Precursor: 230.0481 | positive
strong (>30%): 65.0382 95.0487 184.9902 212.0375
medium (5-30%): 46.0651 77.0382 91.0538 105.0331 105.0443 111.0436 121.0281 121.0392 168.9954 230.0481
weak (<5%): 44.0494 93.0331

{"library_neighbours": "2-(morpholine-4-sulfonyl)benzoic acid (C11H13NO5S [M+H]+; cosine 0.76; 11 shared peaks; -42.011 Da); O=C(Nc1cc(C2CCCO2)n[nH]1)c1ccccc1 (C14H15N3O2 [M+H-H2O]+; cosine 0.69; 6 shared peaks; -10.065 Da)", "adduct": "[M+H]+", "neutral_mass": "229.0409", "candidate_formulas": "C9H11NO4S (-0.2 ppm), C7H13F2NOS2 (+0.7 ppm), C7H5F2N5O2 (-1.3 ppm); 8 CHNOPSFCl formulas within 5 ppm", "formula": "C9H11NO4S", "precursor_ion": "C9H12NO4S+", "fragments": "212.0375 C9H10NO3S+; 184.9902 C7H5O4S+; 95.0487 C6H7O+", "neutral_losses": "H2O (water) to 212.0375, C2H7N (dimethylamine or ethylamine) to 184.9902", "diagnostic_ions": "105.0331 = benzoyl; 77.0382 = phenyl", "groups": "carboxylic acid, sulfonamide, benzene ring", "smiles": "CN(C)S(=O)(=O)c1ccccc1C(=O)O", "instrument": "Orbitrap ID-X", "collision_energy": "merged NCE 15/20/60"}
